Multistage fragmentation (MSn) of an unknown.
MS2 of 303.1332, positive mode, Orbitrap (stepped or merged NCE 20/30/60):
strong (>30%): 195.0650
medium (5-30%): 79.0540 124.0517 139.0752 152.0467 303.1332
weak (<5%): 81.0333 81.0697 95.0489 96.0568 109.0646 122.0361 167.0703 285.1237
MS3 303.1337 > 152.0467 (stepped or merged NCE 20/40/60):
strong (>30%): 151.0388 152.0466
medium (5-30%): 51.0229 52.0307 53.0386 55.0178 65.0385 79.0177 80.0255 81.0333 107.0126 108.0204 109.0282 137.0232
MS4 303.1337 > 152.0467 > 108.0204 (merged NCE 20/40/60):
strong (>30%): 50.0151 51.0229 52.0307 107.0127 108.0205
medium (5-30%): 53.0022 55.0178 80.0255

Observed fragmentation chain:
C16H19N2O4+ -(C8H11N2O)-> C8H8O3+ -(C2H4O)-> C6H4O2+
- What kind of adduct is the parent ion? [M+H]+
- Identify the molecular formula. C16H18N2O4
- Structural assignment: COc1cc(C(=O)NCc2ccccn2)cc(OC)c1OC
- Title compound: 3,4,5-trimethoxy-N-(pyridin-2-ylmethyl)benzamide
